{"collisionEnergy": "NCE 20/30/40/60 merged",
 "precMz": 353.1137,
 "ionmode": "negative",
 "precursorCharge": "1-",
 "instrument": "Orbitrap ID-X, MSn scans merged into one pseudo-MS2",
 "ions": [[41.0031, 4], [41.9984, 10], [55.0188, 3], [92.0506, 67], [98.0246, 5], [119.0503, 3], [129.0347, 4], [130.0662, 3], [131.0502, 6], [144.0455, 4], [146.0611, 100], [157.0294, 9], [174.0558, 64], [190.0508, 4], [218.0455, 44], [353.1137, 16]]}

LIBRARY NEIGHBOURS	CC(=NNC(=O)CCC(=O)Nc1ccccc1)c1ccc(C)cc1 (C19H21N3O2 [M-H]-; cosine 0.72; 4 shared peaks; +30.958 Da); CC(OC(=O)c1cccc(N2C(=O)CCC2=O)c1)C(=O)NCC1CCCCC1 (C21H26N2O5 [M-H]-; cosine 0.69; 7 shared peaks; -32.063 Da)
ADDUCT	[M-H]-
FORMULA	C19H18N2O5
FRAGMENTS	174.0558 C10H8NO2-; 146.0611 C9H8NO-; 92.0506 C6H6N-
DIAGNOSTIC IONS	41.9984 = cyanate
SMILES	COc1cccc(N2CC(C(=O)Nc3cccc(C(=O)O)c3)CC2=O)c1
